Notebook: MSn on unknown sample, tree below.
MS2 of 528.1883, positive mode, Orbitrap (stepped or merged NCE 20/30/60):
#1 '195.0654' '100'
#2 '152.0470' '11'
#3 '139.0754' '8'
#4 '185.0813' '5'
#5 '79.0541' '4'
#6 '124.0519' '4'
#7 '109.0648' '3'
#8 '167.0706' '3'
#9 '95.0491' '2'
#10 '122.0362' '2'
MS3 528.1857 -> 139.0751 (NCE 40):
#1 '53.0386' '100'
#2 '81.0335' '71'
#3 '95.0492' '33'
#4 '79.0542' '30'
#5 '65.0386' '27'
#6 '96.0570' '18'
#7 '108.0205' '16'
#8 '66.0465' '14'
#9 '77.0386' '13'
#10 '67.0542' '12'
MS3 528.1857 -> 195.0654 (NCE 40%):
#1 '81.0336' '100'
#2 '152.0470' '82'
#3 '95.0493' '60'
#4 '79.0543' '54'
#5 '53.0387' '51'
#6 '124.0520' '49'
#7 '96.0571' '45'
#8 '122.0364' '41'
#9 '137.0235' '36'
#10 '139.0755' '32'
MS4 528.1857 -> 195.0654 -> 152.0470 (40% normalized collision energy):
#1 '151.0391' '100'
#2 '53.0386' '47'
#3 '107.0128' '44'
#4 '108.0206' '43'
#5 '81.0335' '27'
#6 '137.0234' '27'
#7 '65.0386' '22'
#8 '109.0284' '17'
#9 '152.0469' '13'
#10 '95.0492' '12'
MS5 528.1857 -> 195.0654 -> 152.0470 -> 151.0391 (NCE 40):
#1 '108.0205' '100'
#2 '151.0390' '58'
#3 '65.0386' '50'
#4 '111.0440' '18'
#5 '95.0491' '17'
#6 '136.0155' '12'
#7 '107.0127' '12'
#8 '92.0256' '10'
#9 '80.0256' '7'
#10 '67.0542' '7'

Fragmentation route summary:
C27H30NO10+ -(C19H19NO8)-> C8H11O2+
C27H30NO10+ -(C17H19NO6)-> C10H11O4+ -(C2H3O)-> C8H8O3+ -(H)-> C8H7O3+
What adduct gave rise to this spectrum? [M+H]+
Formula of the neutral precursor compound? C27H29NO10
Enter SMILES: COc1cc(C(=O)OCc2cccc(COC(=O)c3cc(OC)c(OC)c(OC)c3)n2)cc(OC)c1OC
Give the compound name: Pirozadil
